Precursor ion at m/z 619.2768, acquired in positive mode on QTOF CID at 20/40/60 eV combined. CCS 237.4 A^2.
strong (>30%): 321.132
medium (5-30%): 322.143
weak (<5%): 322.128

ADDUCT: [2M+Na]+
FORMULA: C16H18N4O2
PRECURSOR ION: C32H36N8NaO4+
FRAGMENTS: 321.132 C16H18N4NaO2+
RDBE: 10
